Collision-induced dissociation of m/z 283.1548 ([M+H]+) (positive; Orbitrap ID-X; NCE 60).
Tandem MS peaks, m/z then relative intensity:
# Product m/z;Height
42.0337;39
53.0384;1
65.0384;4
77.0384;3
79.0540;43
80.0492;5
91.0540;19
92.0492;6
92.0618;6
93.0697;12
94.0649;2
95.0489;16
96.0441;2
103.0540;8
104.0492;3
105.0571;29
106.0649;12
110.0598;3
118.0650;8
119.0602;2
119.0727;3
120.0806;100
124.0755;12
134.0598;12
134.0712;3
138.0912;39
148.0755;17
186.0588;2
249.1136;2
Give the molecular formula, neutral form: C16H18N4O
Deduced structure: CN(C)c1cccc(C(=O)Nc2nccnc2C2CC2)c1
